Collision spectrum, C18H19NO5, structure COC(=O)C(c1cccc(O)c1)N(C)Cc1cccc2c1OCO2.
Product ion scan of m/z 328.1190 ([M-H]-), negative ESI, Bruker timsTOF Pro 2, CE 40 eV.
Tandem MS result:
strong (>30%): 174.056 [C10H8NO2-] 164.047 [C9H8O3-] 134.060 [C8H8NO-] 133.029 [C8H5O2-] 119.050 [C8H7O-] 118.029 [C7H4NO-]
medium (5-30%): 252.067 [C15H10NO3-] 146.062 [C9H8NO-] 132.047 [C8H6NO-] 131.039 [C8H5NO-] 121.030 [C7H5O2-] 106.042 [C7H6O-]
